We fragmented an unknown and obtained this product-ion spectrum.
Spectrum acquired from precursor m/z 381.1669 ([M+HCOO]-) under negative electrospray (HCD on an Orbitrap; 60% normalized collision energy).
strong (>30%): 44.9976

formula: C17H24N2O5
smiles: COCCN1CC(C(=O)NCc2cc(OC)ccc2OC)CC1=O
name: N-(2,5-DIMETHOXYBENZYL)-1-(2-METHOXYETHYL)-5-OXO-3-PYRROLIDINECARBOXAMIDE
